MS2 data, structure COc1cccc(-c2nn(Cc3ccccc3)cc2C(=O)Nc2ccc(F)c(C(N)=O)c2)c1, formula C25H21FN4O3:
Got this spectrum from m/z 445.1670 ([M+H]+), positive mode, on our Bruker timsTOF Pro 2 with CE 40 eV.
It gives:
91.0547 / 1.00; 291.1136 / 0.42; 201.0670 / 0.20; 338.0947 / 0.04; 265.1338 / 0.04; 187.0874 / 0.03; 428.1405 / 0.02
Ion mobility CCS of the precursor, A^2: 199.6
